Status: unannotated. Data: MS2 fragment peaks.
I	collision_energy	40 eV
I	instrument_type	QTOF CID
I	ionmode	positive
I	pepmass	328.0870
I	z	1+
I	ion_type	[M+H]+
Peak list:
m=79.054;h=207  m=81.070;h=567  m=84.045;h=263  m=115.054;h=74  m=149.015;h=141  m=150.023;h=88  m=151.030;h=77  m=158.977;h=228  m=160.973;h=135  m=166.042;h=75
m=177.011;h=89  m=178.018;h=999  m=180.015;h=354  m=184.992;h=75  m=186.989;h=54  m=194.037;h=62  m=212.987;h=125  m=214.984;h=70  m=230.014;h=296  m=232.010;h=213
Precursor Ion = C16H20Cl2NO2+
Formula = C16H19Cl2NO2
Groups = amide, alcohol, benzene ring, aryl chloride
Smiles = C1(c2ccc(Cl)cc2Cl)CC1C(=O)NC1CCC(O)CC1
